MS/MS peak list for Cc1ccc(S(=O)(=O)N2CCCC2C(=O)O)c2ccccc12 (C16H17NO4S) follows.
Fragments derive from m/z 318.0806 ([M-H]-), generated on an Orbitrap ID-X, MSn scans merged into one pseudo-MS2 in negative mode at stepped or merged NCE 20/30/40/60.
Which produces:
318.0797 8 C16H16NO4S-
205.0323 39 C11H9O2S-
157.0658 15
141.0708 100 C11H9-
63.9624 5 O2S-
